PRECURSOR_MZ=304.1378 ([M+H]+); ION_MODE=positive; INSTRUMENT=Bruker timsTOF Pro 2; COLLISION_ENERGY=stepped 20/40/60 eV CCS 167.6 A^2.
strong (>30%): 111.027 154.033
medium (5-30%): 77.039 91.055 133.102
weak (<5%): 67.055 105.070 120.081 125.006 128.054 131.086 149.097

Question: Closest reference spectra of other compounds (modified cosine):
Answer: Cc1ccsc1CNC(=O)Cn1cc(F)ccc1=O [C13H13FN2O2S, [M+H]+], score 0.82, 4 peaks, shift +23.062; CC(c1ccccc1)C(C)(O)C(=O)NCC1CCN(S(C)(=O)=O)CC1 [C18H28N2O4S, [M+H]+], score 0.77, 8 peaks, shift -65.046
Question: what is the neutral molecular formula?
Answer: C17H21NO2S
Question: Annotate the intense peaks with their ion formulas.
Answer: 154.033 C7H8NOS+, 111.027 C6H7S+, 91.055 C7H7+
Question: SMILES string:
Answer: O=C(NCCc1cccs1)C(C)(O)C(C)c1ccccc1
Question: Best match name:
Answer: 2-hydroxy-2-methyl-3-phenyl-N-[2-(thiophen-2-yl)ethyl]butanamide
